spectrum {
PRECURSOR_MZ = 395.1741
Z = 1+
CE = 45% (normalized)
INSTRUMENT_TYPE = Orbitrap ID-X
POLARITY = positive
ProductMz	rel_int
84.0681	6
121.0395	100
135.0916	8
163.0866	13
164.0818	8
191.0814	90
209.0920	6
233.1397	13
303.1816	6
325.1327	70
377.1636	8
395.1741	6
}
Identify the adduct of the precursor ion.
[M+H]+
Give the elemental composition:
C18H26N4O4S
Identify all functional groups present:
amide; tertiary amine; pyridine; piperazine
SMILES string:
CC(C)C(=O)Nc1cc(C(=O)N2CCN(C3CCS(=O)(=O)C3)CC2)ccn1
